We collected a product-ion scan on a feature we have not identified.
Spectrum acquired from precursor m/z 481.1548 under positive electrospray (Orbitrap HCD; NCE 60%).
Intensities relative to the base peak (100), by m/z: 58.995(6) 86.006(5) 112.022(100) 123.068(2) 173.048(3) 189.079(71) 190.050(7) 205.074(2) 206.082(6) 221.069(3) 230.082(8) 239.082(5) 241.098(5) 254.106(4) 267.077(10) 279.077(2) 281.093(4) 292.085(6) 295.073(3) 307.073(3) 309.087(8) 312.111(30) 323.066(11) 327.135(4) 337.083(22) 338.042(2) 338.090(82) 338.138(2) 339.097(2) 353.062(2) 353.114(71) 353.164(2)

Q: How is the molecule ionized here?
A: [M+H]+
Q: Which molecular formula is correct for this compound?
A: C24H24N4O5S
Q: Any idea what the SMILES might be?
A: O(C)c1cc2nccc(Oc3ccc(NC(=O)NC(C)c4nccs4)c(OC)c3)c2cc1OC
